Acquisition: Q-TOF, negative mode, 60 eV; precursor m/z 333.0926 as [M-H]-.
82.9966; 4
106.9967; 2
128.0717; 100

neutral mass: 334.0987
candidate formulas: C14H23O5PS (-1.5 ppm), C16H18N2O4S (+3.4 ppm), C15H21Cl2FN2O (-4.9 ppm); 89 CHNOPSFCl formulas within 10 ppm
formula: C16H18N2O4S
smiles: Cc1oc(-c2cccs2)nc1CC(=O)N1CCCCC1C(=O)O
